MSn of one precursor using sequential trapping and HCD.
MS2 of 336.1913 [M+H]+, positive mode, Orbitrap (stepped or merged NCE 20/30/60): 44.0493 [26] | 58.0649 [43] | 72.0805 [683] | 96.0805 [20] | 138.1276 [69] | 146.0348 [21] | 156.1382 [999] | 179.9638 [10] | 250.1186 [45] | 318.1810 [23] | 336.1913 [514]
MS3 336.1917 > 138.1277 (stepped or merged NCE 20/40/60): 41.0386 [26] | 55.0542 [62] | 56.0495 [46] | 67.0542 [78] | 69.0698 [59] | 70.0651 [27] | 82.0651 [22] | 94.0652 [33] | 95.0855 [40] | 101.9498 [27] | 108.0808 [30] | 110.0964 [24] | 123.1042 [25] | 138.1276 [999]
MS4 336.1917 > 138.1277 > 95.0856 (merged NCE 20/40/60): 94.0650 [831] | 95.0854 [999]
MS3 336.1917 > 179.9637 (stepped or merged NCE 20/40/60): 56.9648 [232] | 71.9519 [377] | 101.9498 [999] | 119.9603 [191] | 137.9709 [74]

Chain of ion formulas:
C17H26N3O4+ -(C8H10N2O4)-> C9H16N+ -(C2H5N)-> C7H11+
Which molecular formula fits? C17H25N3O4
Top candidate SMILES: Cc1c(NC(=O)C(C)N2CCCC(C(C)O)C2)cccc1[N+](=O)[O-]
